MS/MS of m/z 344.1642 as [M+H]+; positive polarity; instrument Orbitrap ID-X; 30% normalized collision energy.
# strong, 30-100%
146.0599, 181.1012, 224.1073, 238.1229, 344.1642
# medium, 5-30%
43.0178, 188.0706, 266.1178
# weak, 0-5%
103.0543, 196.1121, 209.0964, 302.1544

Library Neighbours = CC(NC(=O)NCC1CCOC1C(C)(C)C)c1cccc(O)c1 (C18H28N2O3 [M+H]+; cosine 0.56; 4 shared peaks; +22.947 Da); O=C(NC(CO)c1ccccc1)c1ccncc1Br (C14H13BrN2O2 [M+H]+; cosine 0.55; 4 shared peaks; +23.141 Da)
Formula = C23H21NO2
Fragments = 224.1073 C15H14NO+, 181.1012 C14H13+, 146.0599 C9H8NO+
Groups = amide; ketone; benzene ring
Smiles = CC(=O)c1cccc(NC(=O)C(C)(c2ccccc2)c2ccccc2)c1
Name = N-(3-acetylphenyl)-2,2-diphenylpropanamide
